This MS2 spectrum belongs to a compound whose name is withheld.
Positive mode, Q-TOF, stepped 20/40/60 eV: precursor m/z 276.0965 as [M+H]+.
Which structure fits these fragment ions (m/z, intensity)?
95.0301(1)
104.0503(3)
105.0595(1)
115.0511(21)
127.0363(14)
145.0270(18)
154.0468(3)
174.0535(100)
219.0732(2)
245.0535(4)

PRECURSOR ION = C11H13F3N3O2+
FRAGMENTS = 245.0535 C10H8F3N2O2+; 174.0535 C8H7F3N+; 145.0270 C7H4F3+; 115.0511 C4H7N2O2+
FORMULA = C11H12F3N3O2
SMILES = CNC(=O)NC(=O)CNc1cccc(C(F)(F)F)c1
